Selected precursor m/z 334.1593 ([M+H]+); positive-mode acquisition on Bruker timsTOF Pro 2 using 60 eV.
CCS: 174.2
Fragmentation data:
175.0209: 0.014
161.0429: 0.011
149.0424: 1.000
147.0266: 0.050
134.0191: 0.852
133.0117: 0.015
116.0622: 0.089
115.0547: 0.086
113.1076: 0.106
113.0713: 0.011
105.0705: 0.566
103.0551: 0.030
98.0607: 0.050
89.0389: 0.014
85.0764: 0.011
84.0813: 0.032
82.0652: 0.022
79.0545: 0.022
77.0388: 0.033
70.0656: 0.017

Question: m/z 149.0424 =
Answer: C9H9S+
Question: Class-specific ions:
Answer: 77.0388 = phenyl
Question: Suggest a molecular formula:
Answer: C17H23N3O2S
Question: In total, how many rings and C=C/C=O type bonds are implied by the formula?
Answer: 8
Question: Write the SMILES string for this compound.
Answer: Cc1ccc2c(c1)SC(C(=O)N1CCCN(CC(N)=O)CC1)C2
